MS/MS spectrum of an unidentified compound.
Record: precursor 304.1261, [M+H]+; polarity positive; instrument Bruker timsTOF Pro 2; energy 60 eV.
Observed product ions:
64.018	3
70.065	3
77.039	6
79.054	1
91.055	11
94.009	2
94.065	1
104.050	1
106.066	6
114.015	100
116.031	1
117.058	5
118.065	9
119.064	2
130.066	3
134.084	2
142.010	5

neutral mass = 303.1183
fragments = 118.065 C8H8N+; 114.015 C5H2F2N+; 106.066 C7H8N+; 91.055 C7H7+; 77.039 C6H5+
diagnostic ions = 77.039 = phenyl, 70.065 = pyrrolinium (proline/pyrrolidine immonium)
formula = C16H15F2N3O
groups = amide, aniline nitrogen, benzene ring, pyridine, pyrrolidine, aryl fluoride
name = 1-(3,5-difluoropyridine-2-carbonyl)-N-phenylpyrrolidin-3-amine
smiles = N(c1ccccc1)C1CCN(C(=O)c2ncc(F)cc2F)C1
